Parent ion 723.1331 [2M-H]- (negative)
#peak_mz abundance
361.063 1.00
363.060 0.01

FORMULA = C14H19ClN2O5S
FRAGMENTS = 361.063 C14H18ClN2O5S-
INSTRUMENT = Bruker timsTOF Pro 2
COLLISION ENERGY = 20 eV
CCS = 243.0
